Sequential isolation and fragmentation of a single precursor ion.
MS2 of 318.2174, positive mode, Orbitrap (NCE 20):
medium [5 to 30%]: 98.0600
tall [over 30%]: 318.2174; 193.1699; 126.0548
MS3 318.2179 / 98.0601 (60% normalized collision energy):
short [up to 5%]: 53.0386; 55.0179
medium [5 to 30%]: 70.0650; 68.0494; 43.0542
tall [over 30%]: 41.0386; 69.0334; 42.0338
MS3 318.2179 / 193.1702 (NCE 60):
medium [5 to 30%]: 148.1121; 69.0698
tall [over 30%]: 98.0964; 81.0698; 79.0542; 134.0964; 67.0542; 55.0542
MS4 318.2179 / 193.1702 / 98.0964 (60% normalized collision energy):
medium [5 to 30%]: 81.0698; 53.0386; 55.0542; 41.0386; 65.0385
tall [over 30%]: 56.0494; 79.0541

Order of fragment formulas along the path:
C18H28N3O2+, minus C13H20N2O gives C5H8NO+
C18H28N3O2+, minus C6H7NO2 gives C12H21N2+, minus C6H9N gives C6H12N+
1. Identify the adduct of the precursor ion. [M+H]+
2. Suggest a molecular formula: C18H27N3O2
3. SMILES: C(=O)(CN1CCCC1=O)N1N=C2CCCCC2C12CCCCC2
